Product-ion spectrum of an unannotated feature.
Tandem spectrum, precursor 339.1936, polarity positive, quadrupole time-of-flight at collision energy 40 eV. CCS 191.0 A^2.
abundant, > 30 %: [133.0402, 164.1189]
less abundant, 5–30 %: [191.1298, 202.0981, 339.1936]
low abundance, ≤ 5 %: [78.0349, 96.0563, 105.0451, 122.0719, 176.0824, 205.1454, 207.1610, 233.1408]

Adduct [M+H]+ -> M = 339.1936 - 1.0073 = 338.1863 Da
Mass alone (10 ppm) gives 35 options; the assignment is C18H22N6O, error +2.4 ppm, RDBE 11.
So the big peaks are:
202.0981 C11H12N3O+, loss of C7H11N3
191.1298 C10H15N4+, loss of C8H8N2O
176.0824 C9H10N3O+, loss of C9H13N3
164.1189 C9H14N3+, loss of C9H9N3O
133.0402 C7H5N2O+, loss of C11H18N4
96.0563 C4H6N3+, loss of C14H17N3O
Correct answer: CC1c2nnc(C3CCCC3)n2CCN1C(=O)c1cc(C#N)cn1C with formula C18H22N6O
